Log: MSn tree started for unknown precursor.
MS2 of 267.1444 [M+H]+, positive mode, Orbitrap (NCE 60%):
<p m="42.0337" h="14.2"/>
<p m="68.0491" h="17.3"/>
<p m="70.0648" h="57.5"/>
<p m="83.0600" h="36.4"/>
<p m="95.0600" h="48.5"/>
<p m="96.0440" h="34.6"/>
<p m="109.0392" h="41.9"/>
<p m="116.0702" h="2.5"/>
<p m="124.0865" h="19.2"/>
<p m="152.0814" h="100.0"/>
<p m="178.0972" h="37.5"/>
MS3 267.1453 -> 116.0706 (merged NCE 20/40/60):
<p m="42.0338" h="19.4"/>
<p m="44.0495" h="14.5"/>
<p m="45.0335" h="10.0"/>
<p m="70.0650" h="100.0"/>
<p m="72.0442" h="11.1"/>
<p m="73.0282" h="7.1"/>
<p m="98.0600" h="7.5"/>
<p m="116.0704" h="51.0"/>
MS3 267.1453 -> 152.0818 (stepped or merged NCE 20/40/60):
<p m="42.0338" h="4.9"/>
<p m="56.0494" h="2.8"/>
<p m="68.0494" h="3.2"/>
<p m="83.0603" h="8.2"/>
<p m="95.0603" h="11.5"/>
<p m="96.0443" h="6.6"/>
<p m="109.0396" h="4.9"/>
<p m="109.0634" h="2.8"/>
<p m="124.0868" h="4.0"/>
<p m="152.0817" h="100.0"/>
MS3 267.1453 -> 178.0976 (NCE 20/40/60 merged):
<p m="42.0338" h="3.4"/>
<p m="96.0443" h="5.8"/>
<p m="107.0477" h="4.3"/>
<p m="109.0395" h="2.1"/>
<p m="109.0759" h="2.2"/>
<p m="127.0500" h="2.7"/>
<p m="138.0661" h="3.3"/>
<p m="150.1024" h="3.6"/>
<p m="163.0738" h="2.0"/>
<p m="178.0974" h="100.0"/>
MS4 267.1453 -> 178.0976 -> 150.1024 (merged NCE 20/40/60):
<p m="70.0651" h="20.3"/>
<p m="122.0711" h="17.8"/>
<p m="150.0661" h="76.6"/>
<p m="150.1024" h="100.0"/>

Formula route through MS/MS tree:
C12H19N4O3+ -(C7H9N3O)-> C5H10NO2+
C12H19N4O3+ -(C5H9NO2)-> C7H10N3O+
C12H19N4O3+ -(C3H7NO2)-> C9H12N3O+ -(CO)-> C8H12N3+
Q: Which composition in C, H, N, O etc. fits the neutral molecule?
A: C12H18N4O3
Q: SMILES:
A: COc1ccnc(N2CCN(C(C)C(=O)O)CC2)n1
